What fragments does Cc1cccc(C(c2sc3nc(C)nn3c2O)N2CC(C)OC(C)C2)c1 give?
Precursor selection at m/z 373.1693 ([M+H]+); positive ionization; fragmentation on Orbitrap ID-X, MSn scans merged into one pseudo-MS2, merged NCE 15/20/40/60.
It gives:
strong (>30%): 148.0339 230.0747 258.0694
medium (5-30%): 42.0338 98.0963 116.1067 135.0261 145.0759 147.0262 162.0371 174.0246 189.0480 373.1692
weak (<5%): 41.0386 103.0541 115.0541 118.0650 143.0490 175.0212
